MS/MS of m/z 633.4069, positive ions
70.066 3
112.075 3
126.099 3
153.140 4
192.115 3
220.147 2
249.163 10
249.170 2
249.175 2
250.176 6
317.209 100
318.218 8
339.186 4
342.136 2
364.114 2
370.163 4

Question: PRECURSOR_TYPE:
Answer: [2M+H]+
Question: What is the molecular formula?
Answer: C16H24N6O
Question: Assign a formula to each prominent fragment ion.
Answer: 317.209 C16H25N6O+; 192.115 C10H14N3O+; 112.075 C6H10NO+
Question: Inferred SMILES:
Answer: Cc1c(C2CNCC2C(=O)N(C)CCn2cccn2)cnn1C
Question: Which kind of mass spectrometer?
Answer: Bruker timsTOF Pro 2
Question: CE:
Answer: 40 eV
